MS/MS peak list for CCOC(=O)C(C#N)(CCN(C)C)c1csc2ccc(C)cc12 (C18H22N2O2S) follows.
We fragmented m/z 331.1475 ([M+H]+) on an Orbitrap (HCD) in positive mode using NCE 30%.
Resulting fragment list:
mass/charge = 58.065; 72.081; 148.034; 175.058; 176.066; 187.058; 214.069; 231.047; 244.103; 258.058; 259.126; 331.147
Abundance = 5; 2; 6; 6; 5; 17; 9; 100; 2; 15; 12; 33
